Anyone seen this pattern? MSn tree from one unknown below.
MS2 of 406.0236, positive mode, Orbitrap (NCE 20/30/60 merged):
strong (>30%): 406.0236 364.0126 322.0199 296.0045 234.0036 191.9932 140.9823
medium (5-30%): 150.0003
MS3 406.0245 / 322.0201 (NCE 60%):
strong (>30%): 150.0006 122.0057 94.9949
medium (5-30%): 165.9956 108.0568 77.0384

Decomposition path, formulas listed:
C18H16NO4S3+, minus C4H4S gives C14H12NO4S2+
1. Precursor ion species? [M+H]+
2. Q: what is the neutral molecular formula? C18H15NO4S3
3. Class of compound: Thienopyridines
4. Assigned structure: c1cc(OC)ccc1S(=O)(=O)c1csc2c1NC(=O)CC2c1ccsc1
